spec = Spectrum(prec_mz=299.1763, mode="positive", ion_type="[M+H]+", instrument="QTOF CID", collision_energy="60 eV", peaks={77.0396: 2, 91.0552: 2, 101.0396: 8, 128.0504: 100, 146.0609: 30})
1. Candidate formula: C18H22N2O2
2. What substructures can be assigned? amide, lactam, benzene ring
3. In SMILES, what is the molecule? O=C1CC(CC(=O)NC2CC3(CCC3)C2)c2ccccc2N1
